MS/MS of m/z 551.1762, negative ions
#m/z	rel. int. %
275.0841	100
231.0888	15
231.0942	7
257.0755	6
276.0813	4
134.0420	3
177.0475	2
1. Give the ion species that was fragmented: [2M-H]-
2. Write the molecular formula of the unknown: C14H13FN2O3
3. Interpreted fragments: 275.0841 C14H12FN2O3-, 231.0942 C13H12FN2O-
4. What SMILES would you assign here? O=C(O)C1CCN(C(=O)c2cc3cc(F)ccc3[nH]2)C1
5. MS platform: Bruker timsTOF Pro 2
6. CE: 40 eV
7. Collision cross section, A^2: 218.9
